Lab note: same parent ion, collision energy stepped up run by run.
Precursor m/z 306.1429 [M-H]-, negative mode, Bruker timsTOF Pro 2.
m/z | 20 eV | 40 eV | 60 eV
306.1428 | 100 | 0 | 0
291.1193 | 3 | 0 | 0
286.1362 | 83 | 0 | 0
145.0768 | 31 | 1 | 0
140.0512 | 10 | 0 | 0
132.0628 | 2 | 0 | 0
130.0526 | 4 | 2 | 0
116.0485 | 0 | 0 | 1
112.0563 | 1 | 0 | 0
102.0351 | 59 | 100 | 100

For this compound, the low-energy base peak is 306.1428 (C16H18F2N3O-) and the high-energy base peak is 102.0351 (C7H4N-).
{"formula": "C16H19F2N3O", "smiles": "CN(Cc1ccc(C#N)cc1)C(=O)NC1CCC(F)(F)CC1"}
